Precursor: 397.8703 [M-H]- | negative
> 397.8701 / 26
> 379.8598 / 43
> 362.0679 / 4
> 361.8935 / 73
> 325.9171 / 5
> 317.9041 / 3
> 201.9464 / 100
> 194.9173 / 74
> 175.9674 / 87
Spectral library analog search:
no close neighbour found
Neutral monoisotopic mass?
398.8790
MolecularFormula:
C13H6Cl5NO3
Interpreted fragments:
379.8598 C13H3Cl5NO2-, 361.8935 C13H4Cl4NO3-, 325.9171 C13H3Cl3NO3-, 201.9464 C7H2Cl2NO2-, 194.9173 C6H2Cl3O-, 175.9674 C6H4Cl2NO-
Total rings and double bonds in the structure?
9
What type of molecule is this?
Benzene and substituted derivatives / Anilides
So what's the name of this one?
Oxyclozanide
Annotation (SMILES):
O=C(Nc1cc(Cl)cc(Cl)c1O)c1c(O)c(Cl)cc(Cl)c1Cl
MS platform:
Orbitrap ID-X
CE:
NCE 30
